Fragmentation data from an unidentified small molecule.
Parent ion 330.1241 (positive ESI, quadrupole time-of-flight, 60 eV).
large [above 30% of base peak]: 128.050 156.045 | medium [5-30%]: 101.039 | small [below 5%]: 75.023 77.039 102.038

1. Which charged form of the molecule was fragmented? [M+H]+
2. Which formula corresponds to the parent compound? C20H15N3O2
3. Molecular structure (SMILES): C#CCNC(=O)c1ccccc1NC(=O)c1cccc2cccnc12
